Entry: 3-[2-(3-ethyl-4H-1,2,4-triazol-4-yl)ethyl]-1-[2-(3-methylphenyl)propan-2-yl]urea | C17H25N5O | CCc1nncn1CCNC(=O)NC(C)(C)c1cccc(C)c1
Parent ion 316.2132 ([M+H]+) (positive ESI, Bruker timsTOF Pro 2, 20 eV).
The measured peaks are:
[87.0561, 100] (C3H7N2O+);
[133.1017, 6] (C10H13+);
[219.1500, 12] (C13H19N2O+);
[316.2139, 9] (C17H26N5O+)
